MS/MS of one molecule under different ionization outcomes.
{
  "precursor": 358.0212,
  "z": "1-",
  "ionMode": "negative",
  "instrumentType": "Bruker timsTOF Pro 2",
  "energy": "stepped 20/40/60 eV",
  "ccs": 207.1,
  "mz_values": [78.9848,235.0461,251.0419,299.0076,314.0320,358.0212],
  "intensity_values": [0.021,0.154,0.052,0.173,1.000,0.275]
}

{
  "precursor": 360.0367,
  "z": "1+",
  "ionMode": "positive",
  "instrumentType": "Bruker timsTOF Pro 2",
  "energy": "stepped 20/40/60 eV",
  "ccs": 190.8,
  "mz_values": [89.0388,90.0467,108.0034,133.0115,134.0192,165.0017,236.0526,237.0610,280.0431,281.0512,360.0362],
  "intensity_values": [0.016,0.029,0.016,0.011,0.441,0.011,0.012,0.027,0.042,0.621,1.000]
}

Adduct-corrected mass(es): 359.0285 from 358.0212 as [M-H]-; 359.0294 from 360.0367 as [M+H]+.
formula	C17H13NO4S2
fragments	from the [M-H]- precursor, 314.0320 C16H12NO2S2-; 299.0076 C15H9NO2S2-
smiles	CS(=O)(=O)c1ccc(-c2csc(-c3cccc(C(=O)O)c3)n2)cc1
